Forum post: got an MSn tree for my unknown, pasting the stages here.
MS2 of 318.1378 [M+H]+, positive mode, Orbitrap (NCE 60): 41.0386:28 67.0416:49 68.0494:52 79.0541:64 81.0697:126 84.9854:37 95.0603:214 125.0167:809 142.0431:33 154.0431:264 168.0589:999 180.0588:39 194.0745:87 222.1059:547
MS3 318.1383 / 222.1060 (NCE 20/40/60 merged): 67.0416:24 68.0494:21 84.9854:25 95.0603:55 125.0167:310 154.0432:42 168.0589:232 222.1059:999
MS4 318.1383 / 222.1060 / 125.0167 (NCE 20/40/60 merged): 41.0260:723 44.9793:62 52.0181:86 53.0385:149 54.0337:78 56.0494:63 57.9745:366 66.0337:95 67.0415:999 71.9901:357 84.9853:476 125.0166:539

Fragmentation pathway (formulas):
C15H20N5OS+, minus C4H4N2O gives C11H16N3S+, minus C6H11N gives C5H5N2S+
- Formula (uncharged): C15H19N5OS
- Molecular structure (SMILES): n1cccnc1OCC1CCCN(c2nnc(C3CC3)s2)C1
